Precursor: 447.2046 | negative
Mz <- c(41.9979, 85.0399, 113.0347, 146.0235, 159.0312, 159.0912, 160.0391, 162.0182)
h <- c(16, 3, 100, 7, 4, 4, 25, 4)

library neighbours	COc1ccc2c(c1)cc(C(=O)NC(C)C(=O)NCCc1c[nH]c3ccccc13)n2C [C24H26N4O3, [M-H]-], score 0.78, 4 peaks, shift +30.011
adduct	[M-H]-
neutral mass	448.2111
candidate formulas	C25H28N4O4 (+1.8 ppm), C19H30F2N4O6 (-3.3 ppm), C24H39Cl2FS (-3.3 ppm), C15H26F6N8O (-3.3 ppm); 79 CHNOPSFCl formulas within 5 ppm
formula	C25H28N4O4
precursor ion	C25H27N4O4-
fragments	41.9979 CNO-
rdbe	14
groups	amide; methoxy; benzene ring; indole
smiles	c12c(OC)ccc(OC)c1cc(C(=O)NC(C)C(=O)NCCc1c[nH]c3ccccc13)n2C
instrument	Orbitrap ID-X
collision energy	NCE 60
